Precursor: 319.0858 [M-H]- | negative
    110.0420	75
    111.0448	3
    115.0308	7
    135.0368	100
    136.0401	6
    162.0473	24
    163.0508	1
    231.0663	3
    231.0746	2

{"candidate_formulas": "C14H19ClF2N2S (+1.6 ppm), C14H13FN4O4 (+3.1 ppm), C9H19F3N4OS2 (-6.8 ppm), C9H22ClFN4OS2 (+7.2 ppm); 76 CHNOPSFCl formulas within 10 ppm", "formula": "C14H13FN4O4", "fragments": "162.0473 C8H5FN3-", "smiles": "O=C(O)C1CN(C(=O)c2cnn(-c3ccc(F)cc3)n2)CCO1", "instrument": "Bruker timsTOF Pro 2", "collision_energy": "40 eV", "ccs": "175.2"}
